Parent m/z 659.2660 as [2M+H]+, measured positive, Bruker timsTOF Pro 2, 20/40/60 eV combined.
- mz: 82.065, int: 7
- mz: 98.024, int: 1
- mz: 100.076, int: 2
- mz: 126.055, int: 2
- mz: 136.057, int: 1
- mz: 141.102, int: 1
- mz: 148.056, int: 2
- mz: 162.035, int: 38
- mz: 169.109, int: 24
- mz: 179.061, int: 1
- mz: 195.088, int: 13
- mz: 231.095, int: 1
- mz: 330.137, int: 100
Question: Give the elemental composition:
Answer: C16H16FN5O2
Question: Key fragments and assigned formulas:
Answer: 330.137 C16H17FN5O2+, 195.088 C8H11N4O2+, 169.109 C7H13N4O+, 162.035 C9H5FNO+, 82.065 C5H8N+
Question: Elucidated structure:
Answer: O=C(c1cc2c(F)cccc2[nH]1)N1CCC(O)(Cn2ccnn2)C1
